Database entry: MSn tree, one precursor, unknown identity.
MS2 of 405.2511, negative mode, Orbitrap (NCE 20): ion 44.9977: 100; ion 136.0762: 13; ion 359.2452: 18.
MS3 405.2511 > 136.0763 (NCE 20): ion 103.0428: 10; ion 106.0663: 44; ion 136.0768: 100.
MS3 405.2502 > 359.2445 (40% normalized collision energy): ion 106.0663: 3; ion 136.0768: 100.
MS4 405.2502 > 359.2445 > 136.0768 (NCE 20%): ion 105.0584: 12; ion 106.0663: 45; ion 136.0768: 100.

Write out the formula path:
C21H33N4O4- -(C13H23N3O3)-> C8H10NO-
C21H33N4O4- -(CH2O2)-> C20H31N4O2- -(C12H21N3O)-> C8H10NO-
Adduct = [M+HCOO]-
Formula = C20H32N4O2
Smiles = COCc1cccc(NC(=O)NC2CCN(C3CCN(C)CC3)CC2)c1
